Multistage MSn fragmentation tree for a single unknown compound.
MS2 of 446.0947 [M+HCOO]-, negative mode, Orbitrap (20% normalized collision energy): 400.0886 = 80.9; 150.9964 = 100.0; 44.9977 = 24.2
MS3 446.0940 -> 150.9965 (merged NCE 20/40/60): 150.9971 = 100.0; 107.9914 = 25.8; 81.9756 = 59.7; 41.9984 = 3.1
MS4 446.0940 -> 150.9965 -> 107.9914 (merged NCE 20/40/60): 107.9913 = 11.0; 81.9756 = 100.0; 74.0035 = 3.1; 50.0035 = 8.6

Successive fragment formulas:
C21H21ClN3O4S- -(C15H18ClNO3)-> C6H3N2OS- -(CHNO)-> C5H2NS-
{"formula": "C20H20ClN3O2S", "smiles": "O=C(NCCn1cnc2ccsc2c1=O)C1(c2ccc(Cl)cc2)CCCC1"}
